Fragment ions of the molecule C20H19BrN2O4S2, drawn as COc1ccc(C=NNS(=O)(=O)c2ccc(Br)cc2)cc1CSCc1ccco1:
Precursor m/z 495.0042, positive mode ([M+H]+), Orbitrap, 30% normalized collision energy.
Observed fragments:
53.038 <3.3%> <C4H5+>
81.033 <100.0%> <C5H5O+>
147.055 <6.4%> <C8H7N2O+>
161.071 <18.1%> <C9H9N2O+>
162.079 <12.6%> <C9H10N2O+>
